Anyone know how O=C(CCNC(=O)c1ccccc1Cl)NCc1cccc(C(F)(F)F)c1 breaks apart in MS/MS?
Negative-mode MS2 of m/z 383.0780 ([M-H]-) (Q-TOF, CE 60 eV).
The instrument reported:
**above 30% of base peak** 145.0267 [C7H4F3-]
**5-30%** 153.0503
**below 5%** 156.0451 [C10H6NO-], 159.0410, 176.0497, 196.0589, 225.0412
